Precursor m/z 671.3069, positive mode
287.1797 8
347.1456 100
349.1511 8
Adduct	[2M+Na]+
Neutral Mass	324.1586
Formula	C18H20N4O2
Instrument	Bruker timsTOF Pro 2
Collision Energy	20 eV
Ccs	244.8
